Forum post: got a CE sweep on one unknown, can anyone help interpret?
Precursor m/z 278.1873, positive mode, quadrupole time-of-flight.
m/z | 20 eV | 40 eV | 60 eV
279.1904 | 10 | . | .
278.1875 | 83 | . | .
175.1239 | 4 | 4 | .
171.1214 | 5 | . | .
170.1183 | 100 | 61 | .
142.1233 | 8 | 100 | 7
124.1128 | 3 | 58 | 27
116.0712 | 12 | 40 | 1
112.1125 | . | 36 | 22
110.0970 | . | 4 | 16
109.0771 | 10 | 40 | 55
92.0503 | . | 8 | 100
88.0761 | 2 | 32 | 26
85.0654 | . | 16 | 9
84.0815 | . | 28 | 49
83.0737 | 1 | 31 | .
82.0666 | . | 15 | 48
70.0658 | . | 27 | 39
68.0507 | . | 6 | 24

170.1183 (C9H16NO2+) is most intense at low collision energy but is overtaken by 92.0503 (C6H6N+) at high collision energy.
{"adduct": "[M+H]+", "formula": "C15H23N3O2", "smiles": "CCC(C(=O)O)N1CCC(Nc2cccc(C)n2)CC1"}
